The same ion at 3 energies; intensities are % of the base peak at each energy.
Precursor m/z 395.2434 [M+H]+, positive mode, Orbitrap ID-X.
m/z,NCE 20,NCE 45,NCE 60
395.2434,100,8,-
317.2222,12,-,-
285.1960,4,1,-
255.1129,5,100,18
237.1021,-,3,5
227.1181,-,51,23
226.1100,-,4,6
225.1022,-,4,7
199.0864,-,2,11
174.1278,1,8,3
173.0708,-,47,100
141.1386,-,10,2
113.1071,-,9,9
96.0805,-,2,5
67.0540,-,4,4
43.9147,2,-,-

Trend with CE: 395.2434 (C23H31N4O2+) dominant early, 173.0708 (C10H9N2O+) dominant late.
- Major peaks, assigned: 255.1129 C15H15N2O2+; 227.1181 C14H15N2O+; 199.0864 C12H11N2O+; 173.0708 C10H9N2O+
- Assigned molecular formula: C23H30N4O2
- Proposed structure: O=C(C1CCN(c2ccc3cccc(O)c3n2)CC1)N1CCC(N2CCCC2)C1
